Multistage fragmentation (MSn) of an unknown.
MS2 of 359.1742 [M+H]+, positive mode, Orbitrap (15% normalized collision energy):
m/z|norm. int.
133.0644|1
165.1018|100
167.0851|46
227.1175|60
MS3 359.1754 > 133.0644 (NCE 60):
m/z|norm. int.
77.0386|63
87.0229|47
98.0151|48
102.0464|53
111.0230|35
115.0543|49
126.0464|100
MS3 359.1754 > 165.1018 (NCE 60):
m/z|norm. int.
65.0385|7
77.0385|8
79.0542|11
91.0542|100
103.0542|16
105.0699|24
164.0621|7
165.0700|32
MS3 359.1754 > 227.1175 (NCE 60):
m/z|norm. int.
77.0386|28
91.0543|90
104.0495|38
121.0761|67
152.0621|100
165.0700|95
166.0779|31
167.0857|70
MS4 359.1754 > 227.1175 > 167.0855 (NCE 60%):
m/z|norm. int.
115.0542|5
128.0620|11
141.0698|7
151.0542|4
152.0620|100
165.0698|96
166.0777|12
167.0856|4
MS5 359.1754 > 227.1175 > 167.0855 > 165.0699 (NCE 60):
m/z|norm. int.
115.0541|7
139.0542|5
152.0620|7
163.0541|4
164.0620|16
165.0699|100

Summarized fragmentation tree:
C23H23N2O2+ -(C14H14N2O)-> C9H9O+
C23H23N2O2+ -(C14H10O)-> C9H13N2O+
C23H23N2O2+ -(C9H8O)-> C14H15N2O+ -(CH4N2O)-> C13H11+ -(H2)-> C13H9+
{"formula": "C23H22N2O2", "smiles": "O=C(CCc1ccccc1)NNC(=O)C(c1ccccc1)c1ccccc1"}
